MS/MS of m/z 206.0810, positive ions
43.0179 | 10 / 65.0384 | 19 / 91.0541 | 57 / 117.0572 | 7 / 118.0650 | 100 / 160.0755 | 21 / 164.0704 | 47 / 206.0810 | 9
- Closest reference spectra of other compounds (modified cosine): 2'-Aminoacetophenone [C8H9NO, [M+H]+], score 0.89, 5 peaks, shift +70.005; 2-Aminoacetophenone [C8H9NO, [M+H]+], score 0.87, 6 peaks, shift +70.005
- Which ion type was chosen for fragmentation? [M+H]+
- Best-fit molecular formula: C11H11NO3
- Major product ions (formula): 164.0704 C9H10NO2+; 160.0755 C10H10NO+; 118.0650 C8H8N+; 91.0541 C7H7+; 43.0179 C2H3O+
- Top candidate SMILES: CC(=O)N1c2ccccc2CC1C(=O)O
- Instrument: Orbitrap ID-X, MSn scans merged into one pseudo-MS2
- Collision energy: stepped or merged NCE 15/20/40/60
